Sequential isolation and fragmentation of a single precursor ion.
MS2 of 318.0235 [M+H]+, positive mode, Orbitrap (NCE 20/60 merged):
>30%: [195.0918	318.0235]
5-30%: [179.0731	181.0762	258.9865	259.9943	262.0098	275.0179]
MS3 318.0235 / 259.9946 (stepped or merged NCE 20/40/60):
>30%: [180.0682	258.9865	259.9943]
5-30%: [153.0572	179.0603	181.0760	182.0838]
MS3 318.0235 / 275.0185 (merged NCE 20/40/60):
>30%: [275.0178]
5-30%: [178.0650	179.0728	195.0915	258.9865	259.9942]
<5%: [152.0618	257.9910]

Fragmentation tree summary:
C14H13BrN3O+, minus C2H4NO gives C12H9BrN2+
C14H13BrN3O+, minus CHNO gives C13H12BrN2+
Q: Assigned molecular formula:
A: C14H12BrN3O
Q: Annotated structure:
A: Nc1ncc(Br)cc1-c1ccc2c(c1)CCNC2=O
